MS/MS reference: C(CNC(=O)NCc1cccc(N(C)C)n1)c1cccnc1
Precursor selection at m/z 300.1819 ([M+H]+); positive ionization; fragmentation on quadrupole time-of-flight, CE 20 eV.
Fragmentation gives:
106.066	2	C7H8N+
123.093	5	C7H11N2+
135.092	21	C8H11N2+
149.072	3	C8H9N2O+
152.119	73	C8H14N3+
178.098	100	C9H12N3O+
300.183	52	C16H22N5O+
